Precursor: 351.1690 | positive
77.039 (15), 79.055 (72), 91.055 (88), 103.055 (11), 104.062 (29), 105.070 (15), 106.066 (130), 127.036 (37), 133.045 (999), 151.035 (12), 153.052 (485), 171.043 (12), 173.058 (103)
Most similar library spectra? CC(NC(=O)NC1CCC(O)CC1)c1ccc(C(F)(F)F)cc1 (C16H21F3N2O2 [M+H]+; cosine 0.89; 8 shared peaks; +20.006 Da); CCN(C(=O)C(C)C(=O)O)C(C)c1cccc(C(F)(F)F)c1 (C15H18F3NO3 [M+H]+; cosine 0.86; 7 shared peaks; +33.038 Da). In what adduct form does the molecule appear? [M+H]+. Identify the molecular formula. C19H21F3N2O. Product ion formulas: 173.058 C9H8F3+; 133.045 C9H6F+; 127.036 C7H5F2+; 106.066 C7H8N+; 91.055 C7H7+; 79.055 C6H7+. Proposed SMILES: CC(NC(=O)C(C)C(N)c1ccccc1)c1cccc(C(F)(F)F)c1. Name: 3-amino-2-methyl-3-phenyl-N-{1-[3-(trifluoromethyl)phenyl]ethyl}propanamide. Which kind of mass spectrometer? Bruker timsTOF Pro 2. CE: 60 eV. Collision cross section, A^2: 183.7.
